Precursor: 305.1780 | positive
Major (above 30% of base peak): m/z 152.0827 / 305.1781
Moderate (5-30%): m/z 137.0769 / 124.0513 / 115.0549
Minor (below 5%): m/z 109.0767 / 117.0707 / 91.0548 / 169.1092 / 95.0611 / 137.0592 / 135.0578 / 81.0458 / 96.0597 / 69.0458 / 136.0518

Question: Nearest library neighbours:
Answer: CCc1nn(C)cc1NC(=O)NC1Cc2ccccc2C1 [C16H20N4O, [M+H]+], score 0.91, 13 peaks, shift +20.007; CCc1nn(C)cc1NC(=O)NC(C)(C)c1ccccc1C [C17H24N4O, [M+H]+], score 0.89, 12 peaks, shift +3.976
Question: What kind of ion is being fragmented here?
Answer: [M+H]+
Question: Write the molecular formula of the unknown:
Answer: C16H21FN4O
Question: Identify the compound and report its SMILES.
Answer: CCc1nn(C)cc1NC(=O)NC(C)c1ccc(C)c(F)c1
Question: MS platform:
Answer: Bruker timsTOF Pro 2
Question: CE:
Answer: stepped 20/40/60 eV
Question: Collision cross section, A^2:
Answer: 173.6
